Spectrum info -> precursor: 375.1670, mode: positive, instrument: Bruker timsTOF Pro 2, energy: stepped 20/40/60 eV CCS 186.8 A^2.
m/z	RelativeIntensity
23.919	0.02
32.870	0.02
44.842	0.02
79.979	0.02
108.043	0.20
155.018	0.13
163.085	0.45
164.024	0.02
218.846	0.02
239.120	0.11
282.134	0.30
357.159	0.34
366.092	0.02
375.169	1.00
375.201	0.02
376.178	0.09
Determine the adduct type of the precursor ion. [M+Na]+
Neutral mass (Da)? 352.1787
Molecular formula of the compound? C21H24N2O3
Formula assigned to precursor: C21H24N2NaO3+
Write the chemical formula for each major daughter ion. 357.159 C21H22N2NaO2+; 282.134 C15H19N2NaO2+; 239.120 C15H15N2O+; 163.085 C7H12N2NaO+; 108.043 C4H7NNaO+
SMILES: O(c1ccccc1)C(C(=O)N1CCC(CC(N)=O)CC1)c1ccccc1
